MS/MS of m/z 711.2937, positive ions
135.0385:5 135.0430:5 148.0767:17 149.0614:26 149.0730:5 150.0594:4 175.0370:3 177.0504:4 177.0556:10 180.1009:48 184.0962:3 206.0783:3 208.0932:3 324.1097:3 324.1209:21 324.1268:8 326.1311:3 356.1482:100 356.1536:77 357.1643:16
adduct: [2M+H]+
formula: C20H21NO5
fragments: 356.1482 C20H22NO5+, 177.0556 C10H9O3+, 149.0614 C9H9O2+, 148.0767 C9H10NO+, 135.0430 C8H7O2+
groups: ester, amide, methoxy, benzene ring
smiles: COC(=O)c1ccc(CN(C)C(=O)CCc2ccc3c(c2)OCO3)cc1
name: methyl 4-{[3-(1,3-dioxaindan-5-yl)-N-methylpropanamido]methyl}benzoate
instrument: Bruker timsTOF Pro 2
collision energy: 40 eV
ccs: 263.6
